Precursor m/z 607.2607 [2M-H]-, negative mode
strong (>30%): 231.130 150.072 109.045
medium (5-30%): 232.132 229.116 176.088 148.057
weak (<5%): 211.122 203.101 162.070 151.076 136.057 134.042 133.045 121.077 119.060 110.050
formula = C15H17FN4O2
precursor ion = C30H33F2N8O4-
fragments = 176.088 C11H11FN-; 150.072 C9H9FN-; 148.057 C9H7FN-; 121.077 C7H9N2-; 109.045 C7H6F-
groups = carboxylic acid, tertiary amine, benzene ring, piperidine, aryl fluoride
smiles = O=C(O)C(c1ccc(F)cc1)N1CCCC(n2ccnn2)C1
instrument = Bruker timsTOF Pro 2
collision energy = 60 eV
ccs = 254.4
